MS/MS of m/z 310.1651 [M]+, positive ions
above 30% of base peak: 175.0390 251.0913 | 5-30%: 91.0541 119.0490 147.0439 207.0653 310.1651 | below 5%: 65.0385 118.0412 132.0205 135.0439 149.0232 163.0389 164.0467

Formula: C16H24NO5+
Class: Cinnamic acids and derivatives / Hydroxycinnamic acids and derivatives
Smiles: COc1cc(C=CC(=O)OCC[N+](C)(C)C)cc(OC)c1O
Name: sinapine iodide
Main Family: Brassicaceae
Instrument: Orbitrap ID-X, MSn scans merged into one pseudo-MS2
Collision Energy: merged NCE 20/30/40/60
